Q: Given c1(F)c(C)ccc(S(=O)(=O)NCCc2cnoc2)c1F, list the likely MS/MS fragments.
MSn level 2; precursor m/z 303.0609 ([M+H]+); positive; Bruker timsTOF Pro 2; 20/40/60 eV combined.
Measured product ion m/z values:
strong (>30%): 101.0198 111.0556 [C5H7N2O+] 112.0632 [C5H8N2O+] 127.0357 [C7H5F2+] 190.9978 [C7H5F2O2S+] 303.0613 [C12H13F2N2O3S+]
medium (5-30%): 83.0604 [C4H7N2+] 95.0604 [C5H7N2+]
Ion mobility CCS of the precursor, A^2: 165.1
